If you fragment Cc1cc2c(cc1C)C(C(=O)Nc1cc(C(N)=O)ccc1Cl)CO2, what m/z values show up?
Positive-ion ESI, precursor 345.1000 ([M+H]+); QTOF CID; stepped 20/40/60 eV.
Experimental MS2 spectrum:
mz=77.039 int=3 <C6H5+> | mz=91.055 int=15 <C7H7+> | mz=103.054 int=3 <C8H7+> | mz=104.062 int=3 <C8H8+> | mz=105.070 int=2 <C8H9+> | mz=115.055 int=2 <C9H7+> | mz=117.070 int=4 <C9H9+> | mz=119.086 int=73 <C9H11+> | mz=128.027 int=2 <C6H7ClN+> | mz=147.081 int=100 <C10H11O+> | mz=154.006 int=2 <C7H5ClNO+> | mz=171.032 int=9 <C7H8ClN2O+> | mz=182.000 int=2 <C8H5ClNO2+> | mz=183.033 int=2 <C8H8ClN2O+> | mz=292.097 int=2 <C18H14NO3+> | mz=328.074 int=33 <C18H15ClNO3+> | mz=345.101 int=6 <C18H18ClN2O3+>
CCS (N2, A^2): 187.2
